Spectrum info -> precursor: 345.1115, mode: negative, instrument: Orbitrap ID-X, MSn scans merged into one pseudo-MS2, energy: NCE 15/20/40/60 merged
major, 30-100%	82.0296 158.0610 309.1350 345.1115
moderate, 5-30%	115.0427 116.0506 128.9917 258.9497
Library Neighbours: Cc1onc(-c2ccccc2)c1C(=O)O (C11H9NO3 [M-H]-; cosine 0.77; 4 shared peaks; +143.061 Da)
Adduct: [M+Cl]-
Candidate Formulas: C14H22ClF3N2 (-0.8 ppm), C17H18N4O2 (-2.8 ppm), C8H20FN8O2P (-3.2 ppm), C11H23ClN4O4 (+4.2 ppm), C10H23N4O5P (+4.8 ppm); 16 CHNOPSFCl formulas within 5 ppm
Formula: C17H18N4O2
Precursor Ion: C17H18ClN4O2-
Rdbe: 11
Groups: amide, benzene ring, imidazole
Smiles: Cc1onc(-c2ccccc2)c1C(=O)NCCCn1ccnc1
